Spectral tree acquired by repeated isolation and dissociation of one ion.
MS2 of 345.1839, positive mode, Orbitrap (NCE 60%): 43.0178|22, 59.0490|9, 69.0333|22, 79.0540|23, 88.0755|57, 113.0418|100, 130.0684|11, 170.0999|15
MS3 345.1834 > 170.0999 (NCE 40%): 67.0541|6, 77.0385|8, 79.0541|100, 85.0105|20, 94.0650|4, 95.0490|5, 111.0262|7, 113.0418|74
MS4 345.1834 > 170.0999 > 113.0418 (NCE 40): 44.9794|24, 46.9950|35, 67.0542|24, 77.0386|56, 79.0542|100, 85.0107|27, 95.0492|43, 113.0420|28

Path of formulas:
C16H29N2O4S+ -(C7H13NO4)-> C9H16NS+ -(C3H7N)-> C6H9S+
1. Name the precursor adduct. [M+H]+
2. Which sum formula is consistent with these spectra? C16H28N2O4S
3. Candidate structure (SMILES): CC(=O)OC(C)(C)C(=O)NCC1(N2CCOCC2)CCSCC1
